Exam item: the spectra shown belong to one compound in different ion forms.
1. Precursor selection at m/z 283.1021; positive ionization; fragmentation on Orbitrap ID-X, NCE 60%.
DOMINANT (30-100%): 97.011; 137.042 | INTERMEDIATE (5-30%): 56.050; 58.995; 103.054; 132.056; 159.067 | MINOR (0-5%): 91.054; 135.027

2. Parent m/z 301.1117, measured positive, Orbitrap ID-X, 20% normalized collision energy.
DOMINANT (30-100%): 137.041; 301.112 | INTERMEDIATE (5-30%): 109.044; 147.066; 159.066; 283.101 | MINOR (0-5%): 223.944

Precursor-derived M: 300.1054 from 283.1021 as [M+H-H2O]+, 300.1044 from 301.1117 as [M+H]+.
Which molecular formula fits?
C15H16N4OS
Assigned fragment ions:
from the [M+H-H2O]+ precursor, 159.067 C8H7N4+; 137.042 C8H9S+; 132.056 C7H6N3+; 97.011 C5H5S+; 56.050 C3H6N+
Proposed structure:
CC(O)(CNc1ncnc2cnccc12)Cc1ccsc1
